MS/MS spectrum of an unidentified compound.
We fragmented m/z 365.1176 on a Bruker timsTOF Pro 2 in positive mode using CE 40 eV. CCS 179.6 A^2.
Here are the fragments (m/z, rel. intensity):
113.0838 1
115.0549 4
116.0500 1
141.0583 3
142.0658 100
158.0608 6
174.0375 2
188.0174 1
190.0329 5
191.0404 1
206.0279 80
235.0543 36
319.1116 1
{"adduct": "[M+H]+", "formula": "C17H20N2O5S", "smiles": "Cc1ccc2cccnc2c1S(=O)(=O)NCC1(C(=O)O)CCOCC1", "name": "4-[(7-methylquinoline-8-sulfonamido)methyl]oxane-4-carboxylic acid"}
